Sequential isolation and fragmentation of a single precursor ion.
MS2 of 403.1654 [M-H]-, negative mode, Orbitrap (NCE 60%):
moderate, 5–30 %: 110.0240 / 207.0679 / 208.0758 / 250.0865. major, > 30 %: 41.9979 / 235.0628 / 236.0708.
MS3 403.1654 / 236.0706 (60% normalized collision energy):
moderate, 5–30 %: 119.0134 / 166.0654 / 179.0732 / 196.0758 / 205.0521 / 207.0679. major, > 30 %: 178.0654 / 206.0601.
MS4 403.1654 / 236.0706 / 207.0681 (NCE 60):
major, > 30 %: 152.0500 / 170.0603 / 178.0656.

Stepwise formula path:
C24H23N2O4-, minus C9H13NO2 gives C15H10NO2-, minus CHO gives C14H9NO-
{"formula": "C24H24N2O4", "smiles": "c12ccccc1c(C(CNC(=O)c1ccco1)c1ccc(OCC)c(OC)c1)c[nH]2"}
